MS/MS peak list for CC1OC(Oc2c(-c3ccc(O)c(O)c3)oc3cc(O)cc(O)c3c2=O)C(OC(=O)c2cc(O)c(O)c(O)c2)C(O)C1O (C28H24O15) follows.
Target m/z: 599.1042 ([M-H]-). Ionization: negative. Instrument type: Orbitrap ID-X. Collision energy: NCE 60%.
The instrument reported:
BEGIN PEAKS
151.0037/100 (C7H3O4-)
178.9987/38 (C8H3O5-)
107.0138/26 (C6H3O2-)
121.0294/25 (C7H5O2-)
301.0352/18 (C15H9O7-)
163.0038/17 (C8H3O4-)
255.0299/16 (C14H7O5-)
169.0144/15 (C7H5O5-)
245.0455/11 (C13H9O5-)
125.0244/11 (C6H5O3-)
109.0293/10 (C6H5O2-)
65.0031/8 (C4HO-)
211.0400/7
273.0404/7 (C14H9O6-)
229.0502/6
83.0137/6 (C4H3O2-)
END PEAKS
